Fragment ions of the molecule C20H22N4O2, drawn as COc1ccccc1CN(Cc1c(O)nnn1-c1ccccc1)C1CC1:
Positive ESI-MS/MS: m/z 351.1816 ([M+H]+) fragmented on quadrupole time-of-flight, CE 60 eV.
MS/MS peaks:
| mass | norm. int. |
| ---: | ---: |
| 91.055 | 100 |
| 77.039 | 29 |
| 117.058 | 27 |
| 121.065 | 15 |
| 93.070 | 6 |
| 174.067 | 4 |
| 65.039 | 3 |
CCS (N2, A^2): 176.8
